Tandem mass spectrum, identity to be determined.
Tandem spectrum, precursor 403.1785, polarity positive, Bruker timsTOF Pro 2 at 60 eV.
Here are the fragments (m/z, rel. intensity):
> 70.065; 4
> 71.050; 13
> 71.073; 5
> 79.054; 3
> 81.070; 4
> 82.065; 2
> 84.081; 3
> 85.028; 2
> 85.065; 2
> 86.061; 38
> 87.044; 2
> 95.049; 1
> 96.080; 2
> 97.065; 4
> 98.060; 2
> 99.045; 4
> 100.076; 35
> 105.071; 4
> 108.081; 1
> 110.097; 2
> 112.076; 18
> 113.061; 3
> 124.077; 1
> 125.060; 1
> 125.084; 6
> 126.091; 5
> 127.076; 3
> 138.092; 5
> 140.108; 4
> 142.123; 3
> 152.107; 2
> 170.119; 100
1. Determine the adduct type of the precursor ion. [M+H]+
2. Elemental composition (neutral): C20H26N4O3S
3. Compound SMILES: Cc1ccc(CNC(=O)c2nnc(CN3CCOC4(CCCOC4)C3)s2)cc1
